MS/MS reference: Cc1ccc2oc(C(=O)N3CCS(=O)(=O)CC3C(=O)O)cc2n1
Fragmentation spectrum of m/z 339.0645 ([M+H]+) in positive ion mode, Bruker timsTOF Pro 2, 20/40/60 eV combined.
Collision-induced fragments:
strong (>30%): 339.065 [C14H15N2O6S+]
medium (5-30%): 147.068 133.053 [C8H7NO+] 134.060 [C8H8NO+] 295.075 [C13H15N2O4S+] 160.076 178.050 175.087 [C10H11N2O+] 104.050 [C7H6N+] 105.057 [C7H7N+] 162.055 [C9H8NO2+]
weak (<5%): 106.065 [C7H8N+] 203.082 [C11H11N2O2+] 201.103 [C12H13N2O+] 202.110 [C12H14N2O+] 160.040 [C9H6NO2+] 187.087 [C11H11N2O+] 94.065 176.071 146.061
